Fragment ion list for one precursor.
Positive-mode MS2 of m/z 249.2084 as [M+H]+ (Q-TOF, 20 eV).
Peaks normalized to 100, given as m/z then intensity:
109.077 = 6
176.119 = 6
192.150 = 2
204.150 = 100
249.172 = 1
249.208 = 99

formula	C14H24N4
groups	tertiary amine, pyrrolidine, pyrimidine
name	{2-[1-(2,6-dimethylpyrimidin-4-yl)pyrrolidin-2-yl]ethyl}dimethylamine
smiles	n1c(C)cc(N2CCCC2CCN(C)C)nc1C
